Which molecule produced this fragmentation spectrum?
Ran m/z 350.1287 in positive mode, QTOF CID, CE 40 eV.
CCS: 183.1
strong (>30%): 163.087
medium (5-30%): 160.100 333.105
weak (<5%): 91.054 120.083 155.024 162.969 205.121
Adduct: [M+H]+
Formula: C15H19N5O3S
Smiles: Cn1nccc1S(=O)(=O)N1CCN(c2ccc(C(N)=O)cc2)CC1
